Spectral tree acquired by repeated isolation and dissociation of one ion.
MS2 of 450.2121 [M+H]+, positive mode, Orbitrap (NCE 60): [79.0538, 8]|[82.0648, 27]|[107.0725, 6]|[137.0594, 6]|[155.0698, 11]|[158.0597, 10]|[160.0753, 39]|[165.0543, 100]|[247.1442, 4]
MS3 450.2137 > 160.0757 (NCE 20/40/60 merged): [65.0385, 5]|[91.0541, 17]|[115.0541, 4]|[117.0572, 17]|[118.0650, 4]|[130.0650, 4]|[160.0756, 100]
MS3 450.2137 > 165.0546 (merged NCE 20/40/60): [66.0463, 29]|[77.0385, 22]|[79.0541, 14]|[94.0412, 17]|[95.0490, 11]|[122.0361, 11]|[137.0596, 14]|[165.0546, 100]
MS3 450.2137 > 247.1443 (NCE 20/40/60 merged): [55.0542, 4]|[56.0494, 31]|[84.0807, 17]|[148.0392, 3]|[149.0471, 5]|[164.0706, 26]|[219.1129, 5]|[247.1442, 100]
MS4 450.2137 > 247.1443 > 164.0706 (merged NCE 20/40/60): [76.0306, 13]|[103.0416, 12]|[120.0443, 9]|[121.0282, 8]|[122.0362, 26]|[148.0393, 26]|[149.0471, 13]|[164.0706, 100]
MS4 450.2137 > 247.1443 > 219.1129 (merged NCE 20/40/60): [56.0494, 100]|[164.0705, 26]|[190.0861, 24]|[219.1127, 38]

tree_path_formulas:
C24H28N5O4+ -(C14H18N4O3)-> C10H10NO+
C24H28N5O4+ -(C15H19N5O)-> C9H9O3+
C24H28N5O4+ -(C10H9N3O2)-> C14H19N2O2+ -(C5H9N)-> C9H10NO2+
C24H28N5O4+ -(C10H9N3O2)-> C14H19N2O2+ -(C2H4)-> C12H15N2O2+
1. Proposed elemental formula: C24H27N5O4
2. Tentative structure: C1CC(NC(=O)c2ccc(OC)c(OC)c2)CCN1C(=O)c1cn(-c2ccccc2C)nn1
